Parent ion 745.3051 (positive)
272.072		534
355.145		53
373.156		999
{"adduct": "[2M+H]+", "neutral_mass": "372.1485", "formula": "C20H21FN2O4", "groups": "amide, alcohol, benzene ring, piperidine, aryl fluoride", "smiles": "O=C(COc1ccccc1F)Nc1cccc(C(=O)N2CCC(O)CC2)c1", "instrument": "Bruker timsTOF Pro 2", "collision_energy": "stepped 20/40/60 eV", "ccs": "267.8"}
